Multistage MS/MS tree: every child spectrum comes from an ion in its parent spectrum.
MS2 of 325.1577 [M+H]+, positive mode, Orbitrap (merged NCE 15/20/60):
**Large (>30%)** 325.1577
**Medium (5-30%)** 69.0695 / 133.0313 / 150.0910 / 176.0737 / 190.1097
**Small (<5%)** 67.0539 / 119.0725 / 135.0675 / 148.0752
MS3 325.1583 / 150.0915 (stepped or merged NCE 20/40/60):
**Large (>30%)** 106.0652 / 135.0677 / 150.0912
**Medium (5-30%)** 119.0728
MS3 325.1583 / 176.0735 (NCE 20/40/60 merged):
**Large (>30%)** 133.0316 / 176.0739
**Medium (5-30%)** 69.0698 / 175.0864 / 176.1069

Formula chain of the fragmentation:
C16H25N2O3S+, minus C7H13NO2S gives C9H12NO+
C16H25N2O3S+, minus C9H11NO gives C7H14NO2S+
Question: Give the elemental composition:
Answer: C16H24N2O3S
Question: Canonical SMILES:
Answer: COc1cccc(N2CCN(CC3CCS(=O)(=O)C3)CC2)c1
